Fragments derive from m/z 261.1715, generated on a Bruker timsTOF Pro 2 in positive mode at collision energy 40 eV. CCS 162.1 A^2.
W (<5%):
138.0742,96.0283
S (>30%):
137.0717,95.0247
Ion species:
[M+H]+
What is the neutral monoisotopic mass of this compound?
260.1637
Formula, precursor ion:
C14H21N4O+
Fragment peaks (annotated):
137.0717 C7H9N2O+; 95.0247 C4H3N2O+
The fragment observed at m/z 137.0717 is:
C7H9N2O+
Which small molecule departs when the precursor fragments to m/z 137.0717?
C7H12N2
Neutral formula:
C14H20N4O
Ring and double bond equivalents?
7
Notes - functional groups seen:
amide, nitrile, pyrazole
Annotation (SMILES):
CC(C)n1ccc(C(=O)NC2CCC(CC#N)C2)n1
